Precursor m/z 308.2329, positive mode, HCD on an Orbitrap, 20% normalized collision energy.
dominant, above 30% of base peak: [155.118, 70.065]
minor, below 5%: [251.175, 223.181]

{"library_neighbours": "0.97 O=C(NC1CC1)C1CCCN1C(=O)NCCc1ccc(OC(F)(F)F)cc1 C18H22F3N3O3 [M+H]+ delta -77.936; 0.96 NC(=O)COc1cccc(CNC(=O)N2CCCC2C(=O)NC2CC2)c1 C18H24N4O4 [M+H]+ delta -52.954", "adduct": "[M+H]+", "candidate_formulas": "C17H29N3O2 (-1.2 ppm), C10H29N9S (-3.4 ppm), C10H26FN9O (+3.9 ppm), C14H30FN3O3 (-4.9 ppm); 5 CHNOPSFCl formulas within 5 ppm", "formula": "C17H29N3O2", "smiles": "C(=O)(NC(C)C1CCCCC1)N1CCCC1C(=O)NC1CC1"}
